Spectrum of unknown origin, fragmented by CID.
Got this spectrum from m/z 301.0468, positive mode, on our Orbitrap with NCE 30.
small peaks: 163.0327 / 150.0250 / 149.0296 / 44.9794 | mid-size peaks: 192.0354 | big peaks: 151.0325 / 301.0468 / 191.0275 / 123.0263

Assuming [M+H]+, what neutral mass results? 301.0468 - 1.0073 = 300.0395 Da.
Even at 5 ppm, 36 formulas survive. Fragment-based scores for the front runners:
C11H15ClF2O3S -1.1 ppm, 95%
C15H12N2OS2 +1.4 ppm, 100%
C12H13FN2O2S2 -2.4 ppm, 100%
Fragment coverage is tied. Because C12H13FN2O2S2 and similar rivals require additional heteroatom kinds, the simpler C15H12N2OS2 is chosen (+1.4 ppm; RDBE 11).
Working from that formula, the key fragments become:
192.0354 C9H8N2OS+, loss of C6H5S
191.0275 C9H7N2OS+, loss of C6H6S
151.0325 C7H7N2S+, loss of C8H6OS
123.0263 C7H7S+, loss of C8H6N2OS
Confirmed: O=C(CSc1ccccc1)Nc1ccc2scnc2c1 (C15H12N2OS2).
